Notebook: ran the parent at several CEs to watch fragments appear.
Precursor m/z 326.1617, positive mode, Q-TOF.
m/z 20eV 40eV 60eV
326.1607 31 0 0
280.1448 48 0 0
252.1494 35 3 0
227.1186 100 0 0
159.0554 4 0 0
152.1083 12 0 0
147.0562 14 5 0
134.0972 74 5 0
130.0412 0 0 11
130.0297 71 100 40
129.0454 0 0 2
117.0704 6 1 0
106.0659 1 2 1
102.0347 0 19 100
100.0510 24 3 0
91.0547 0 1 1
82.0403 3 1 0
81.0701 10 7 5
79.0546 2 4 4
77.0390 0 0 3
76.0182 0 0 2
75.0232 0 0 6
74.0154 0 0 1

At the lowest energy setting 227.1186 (C14H15N2O+) is the base peak; at the highest, 102.0347 (C7H4N+) is.
ADDUCT	[M+H]+
FRAGMENTS	227.1186 C14H15N2O+; 147.0562 C8H7N2O+; 134.0972 C9H12N+; 130.0297 C8H4NO+; 102.0347 C7H4N+; 100.0510 C3H6N3O+
FORMULA	C17H19N5O2
SMILES	N#Cc1cccc(C(=O)NC2CCCCC2n2cc(CO)nn2)c1
